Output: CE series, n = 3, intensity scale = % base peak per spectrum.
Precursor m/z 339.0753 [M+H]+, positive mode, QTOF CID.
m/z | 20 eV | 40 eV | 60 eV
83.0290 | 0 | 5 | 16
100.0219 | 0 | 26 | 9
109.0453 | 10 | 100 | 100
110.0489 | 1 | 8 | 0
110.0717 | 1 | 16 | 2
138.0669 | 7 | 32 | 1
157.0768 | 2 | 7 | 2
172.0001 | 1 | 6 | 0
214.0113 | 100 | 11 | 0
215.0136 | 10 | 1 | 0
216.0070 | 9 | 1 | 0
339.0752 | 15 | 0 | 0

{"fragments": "109.0453 C7H6F+", "formula": "C14H15FN4OS2", "smiles": "O=C(CSc1nnc(NC2CC2)s1)NCc1ccc(F)cc1"}
